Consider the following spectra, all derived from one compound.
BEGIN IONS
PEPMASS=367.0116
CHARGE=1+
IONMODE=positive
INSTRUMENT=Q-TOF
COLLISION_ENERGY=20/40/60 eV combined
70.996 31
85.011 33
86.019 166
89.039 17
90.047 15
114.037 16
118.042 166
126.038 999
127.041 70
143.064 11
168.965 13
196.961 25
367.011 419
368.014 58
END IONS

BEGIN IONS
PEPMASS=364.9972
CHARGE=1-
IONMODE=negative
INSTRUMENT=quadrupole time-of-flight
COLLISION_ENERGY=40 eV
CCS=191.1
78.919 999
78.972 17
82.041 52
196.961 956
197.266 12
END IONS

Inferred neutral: 366.0043 from 367.0116 as [M+H]+; 366.0045 from 364.9972 as [M-H]-
{"formula": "C15H15BrN2O2S", "fragments": "from the [M+H]+ precursor, 126.038 C6H8NS+; 118.042 C8H6O+", "name": "5-bromo-N-[(4,5-dimethyl-1,3-thiazol-2-yl)methyl]-2,3-dihydro-1-benzofuran-3-carboxamide", "smiles": "Cc1nc(CNC(=O)C2COc3ccc(Br)cc32)sc1C"}
